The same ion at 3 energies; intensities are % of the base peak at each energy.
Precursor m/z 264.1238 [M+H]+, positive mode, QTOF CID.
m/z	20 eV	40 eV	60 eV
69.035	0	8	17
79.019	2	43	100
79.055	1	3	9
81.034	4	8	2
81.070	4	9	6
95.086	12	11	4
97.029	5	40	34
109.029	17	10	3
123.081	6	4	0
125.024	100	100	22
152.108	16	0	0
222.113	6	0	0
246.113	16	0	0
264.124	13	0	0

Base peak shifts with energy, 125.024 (C6H5O3+) first, then 79.019 (C5H3O+) at the top of the ramp.
Q: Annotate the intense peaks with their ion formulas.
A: 246.113 C14H16NO3+, 152.108 C9H14NO+, 125.024 C6H5O3+, 109.029 C6H5O2+, 97.029 C5H5O2+, 95.086 C7H11+, 79.019 C5H3O+, 69.035 C4H5O+
Q: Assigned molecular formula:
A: C14H17NO4
Q: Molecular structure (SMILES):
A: O=C(CC1=CCCCC1)NCc1ccc(C(=O)O)o1
